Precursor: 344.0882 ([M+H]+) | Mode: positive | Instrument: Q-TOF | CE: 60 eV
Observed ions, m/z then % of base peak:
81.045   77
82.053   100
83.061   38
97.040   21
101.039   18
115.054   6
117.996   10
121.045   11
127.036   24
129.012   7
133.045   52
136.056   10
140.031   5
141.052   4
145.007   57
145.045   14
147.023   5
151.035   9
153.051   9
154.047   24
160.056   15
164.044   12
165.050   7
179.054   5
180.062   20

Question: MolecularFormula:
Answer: C14H15F2N3O3S
Question: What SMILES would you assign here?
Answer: Cn1cc(S(=O)(=O)N2CC(O)CC2c2cc(F)ccc2F)cn1
